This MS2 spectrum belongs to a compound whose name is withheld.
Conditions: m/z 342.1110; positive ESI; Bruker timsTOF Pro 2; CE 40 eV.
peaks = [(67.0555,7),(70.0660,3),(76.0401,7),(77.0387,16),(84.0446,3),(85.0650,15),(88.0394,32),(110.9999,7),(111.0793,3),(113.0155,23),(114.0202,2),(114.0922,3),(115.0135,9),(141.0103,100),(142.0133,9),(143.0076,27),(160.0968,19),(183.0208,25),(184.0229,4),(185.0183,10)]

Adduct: [M+H]+
Neutral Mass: 341.1030
Precursor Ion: C16H21ClNO5+
Fragments: 183.0208 C9H8ClO2+, 141.0103 C7H6ClO+, 88.0394 C3H6NO2+
Diagnostic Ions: 77.0387 = phenyl
Formula: C16H20ClNO5
Rdbe: 7
Groups: carboxylic acid, amide, benzene ring, aryl chloride
Smiles: O=C(O)CN(C(=O)CCOc1ccccc1Cl)C1CCOCC1
Name: 2-[3-(2-chlorophenoxy)-N-(oxan-4-yl)propanamido]acetic acid
